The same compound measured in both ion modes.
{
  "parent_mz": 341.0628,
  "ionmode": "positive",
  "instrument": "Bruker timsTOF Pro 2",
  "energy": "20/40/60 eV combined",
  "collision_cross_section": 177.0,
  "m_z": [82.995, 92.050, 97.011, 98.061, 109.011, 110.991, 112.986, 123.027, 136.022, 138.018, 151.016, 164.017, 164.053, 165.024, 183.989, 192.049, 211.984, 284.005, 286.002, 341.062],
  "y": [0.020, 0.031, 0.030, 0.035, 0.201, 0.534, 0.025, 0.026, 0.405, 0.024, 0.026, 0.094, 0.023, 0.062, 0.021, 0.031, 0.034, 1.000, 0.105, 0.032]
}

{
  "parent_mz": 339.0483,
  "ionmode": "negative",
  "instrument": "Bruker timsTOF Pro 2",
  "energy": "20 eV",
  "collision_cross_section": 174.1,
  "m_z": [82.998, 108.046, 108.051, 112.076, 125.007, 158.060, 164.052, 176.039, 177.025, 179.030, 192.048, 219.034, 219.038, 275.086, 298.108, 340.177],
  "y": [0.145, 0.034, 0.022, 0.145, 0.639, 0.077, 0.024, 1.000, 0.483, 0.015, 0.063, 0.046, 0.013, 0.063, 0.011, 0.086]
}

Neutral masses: 340.0555 from 341.0628 as [M+H]+; 340.0556 from 339.0483 as [M-H]-.
1. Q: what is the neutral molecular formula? C14H16N2O4S2
2. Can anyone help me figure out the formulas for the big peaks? from the [M+H]+ precursor, 284.005 C11H10NO4S2+, 165.024 C8H7NOS+, 164.017 C8H6NOS+, 136.022 C7H6NS+, 98.061 C5H8NO+
3. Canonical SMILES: CC(C(=O)NC1CC1)S(=O)(=O)Cc1cc(-c2cccs2)on1
